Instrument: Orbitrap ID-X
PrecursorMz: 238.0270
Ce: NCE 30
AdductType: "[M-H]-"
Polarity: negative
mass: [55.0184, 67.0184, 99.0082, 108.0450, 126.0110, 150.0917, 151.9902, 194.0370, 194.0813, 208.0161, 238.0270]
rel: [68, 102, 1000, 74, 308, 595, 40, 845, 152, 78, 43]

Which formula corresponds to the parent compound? C11H10ClNO3. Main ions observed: 208.0161 C10H7ClNO2-, 194.0370 C10H9ClNO-, 151.9902 C7H3ClNO-, 126.0110 C6H5ClN-, 99.0082 C4H3O3-, 67.0184 C4H3O-, 55.0184 C3H3O-. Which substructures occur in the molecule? carboxylic acid; lactam; benzene ring; aryl chloride. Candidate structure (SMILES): O=C(O)C1CC(=O)N(c2cccc(Cl)c2)C1. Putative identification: 1-(3-chlorophenyl)-5-oxopyrrolidine-3-carboxylic acid.
